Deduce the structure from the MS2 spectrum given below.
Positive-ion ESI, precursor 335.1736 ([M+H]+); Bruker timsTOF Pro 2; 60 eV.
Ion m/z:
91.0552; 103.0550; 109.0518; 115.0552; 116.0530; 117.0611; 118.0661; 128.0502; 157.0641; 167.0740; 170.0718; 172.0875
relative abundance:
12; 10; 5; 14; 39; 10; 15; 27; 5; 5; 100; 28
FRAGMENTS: 172.0875 C10H10N3+, 170.0718 C10H8N3+, 157.0641 C9H7N3+, 118.0661 C8H8N+, 103.0550 C8H7+, 91.0552 C7H7+
FORMULA: C17H18N8
NAME: 5,6-dimethyl-N-({2-[(1H-1,2,4-triazol-1-yl)methyl]phenyl}methyl)-[1,2,4]triazolo[1,5-a]pyrimidin-7-amine
SMILES: c1(C)nc2ncnn2c(NCc2ccccc2Cn2cncn2)c1C
